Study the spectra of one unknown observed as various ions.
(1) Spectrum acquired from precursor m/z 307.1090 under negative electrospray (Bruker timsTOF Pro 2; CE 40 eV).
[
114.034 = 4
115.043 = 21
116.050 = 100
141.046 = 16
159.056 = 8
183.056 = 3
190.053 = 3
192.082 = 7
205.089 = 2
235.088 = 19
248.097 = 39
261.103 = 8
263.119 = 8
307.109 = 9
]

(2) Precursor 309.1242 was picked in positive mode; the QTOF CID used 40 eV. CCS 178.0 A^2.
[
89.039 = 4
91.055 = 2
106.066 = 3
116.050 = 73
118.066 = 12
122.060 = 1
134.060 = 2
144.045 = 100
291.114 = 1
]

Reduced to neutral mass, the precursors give 308.1163 from 307.1090 as [M-H]-, 308.1169 from 309.1242 as [M+H]+.
Formula	C18H16N2O3
Fragments	from the [M-H]- precursor, 248.097 C16H12N2O-; 235.088 C15H11N2O-; 141.046 C9H5N2-; 116.050 C8H6N-; 115.043 C8H5N-
Smiles	O=C(O)CCc1ccc(NC(=O)c2cccc3cc[nH]c23)cc1
